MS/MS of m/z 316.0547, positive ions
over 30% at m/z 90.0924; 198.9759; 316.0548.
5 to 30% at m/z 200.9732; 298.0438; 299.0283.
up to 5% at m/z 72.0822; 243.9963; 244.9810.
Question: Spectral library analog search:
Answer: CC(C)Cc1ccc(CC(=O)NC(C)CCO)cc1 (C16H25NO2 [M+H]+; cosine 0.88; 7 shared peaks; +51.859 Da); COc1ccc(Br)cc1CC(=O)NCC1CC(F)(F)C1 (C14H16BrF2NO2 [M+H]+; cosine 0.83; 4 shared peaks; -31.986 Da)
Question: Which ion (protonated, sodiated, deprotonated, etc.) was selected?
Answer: [M+H]+
Question: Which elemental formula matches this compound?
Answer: C13H18BrNO3
Question: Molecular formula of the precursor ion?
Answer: C13H19BrNO3+
Question: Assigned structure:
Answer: CCC(CO)NC(=O)Cc1cc(OC)ccc1Br
Question: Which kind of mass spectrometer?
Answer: Bruker timsTOF Pro 2
Question: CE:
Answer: 20 eV
Question: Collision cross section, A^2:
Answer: 160.8
